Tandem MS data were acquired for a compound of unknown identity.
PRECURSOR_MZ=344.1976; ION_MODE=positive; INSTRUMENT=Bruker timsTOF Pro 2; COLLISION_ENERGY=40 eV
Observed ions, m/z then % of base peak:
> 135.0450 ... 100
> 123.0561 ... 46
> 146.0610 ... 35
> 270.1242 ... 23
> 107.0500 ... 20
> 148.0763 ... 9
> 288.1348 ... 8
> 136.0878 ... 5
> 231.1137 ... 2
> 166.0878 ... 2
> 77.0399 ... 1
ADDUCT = [M+H]+
FORMULA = C19H25N3O3
SMILES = CCc1c(C(=O)N(C)Cc2ccc(C(=O)O)cc2)cnn1C(C)(C)C
